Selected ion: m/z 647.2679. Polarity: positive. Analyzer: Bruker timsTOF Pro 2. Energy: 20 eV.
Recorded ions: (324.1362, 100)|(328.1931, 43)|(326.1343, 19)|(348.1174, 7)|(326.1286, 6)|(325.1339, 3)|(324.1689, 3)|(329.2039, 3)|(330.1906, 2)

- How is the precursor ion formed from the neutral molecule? [2M+H]+
- Determine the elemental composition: C17H22ClNO3
- Fragment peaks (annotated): 324.1362 C17H23ClNO3+
